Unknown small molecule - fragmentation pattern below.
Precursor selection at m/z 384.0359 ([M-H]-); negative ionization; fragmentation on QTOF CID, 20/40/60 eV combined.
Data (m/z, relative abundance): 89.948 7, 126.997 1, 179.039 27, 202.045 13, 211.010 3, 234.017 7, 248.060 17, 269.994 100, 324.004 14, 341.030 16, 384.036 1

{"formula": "C14H16ClN5O2S2", "smiles": "c1(C)cc(C)cc(Cl)c1Nc1nnc(SCCC(=O)NC(N)=O)s1", "name": "[3-({5-[(2-chloro-4,6-dimethylphenyl)amino]-1,3,4-thiadiazol-2-yl}sulfanyl)propanoyl]urea"}
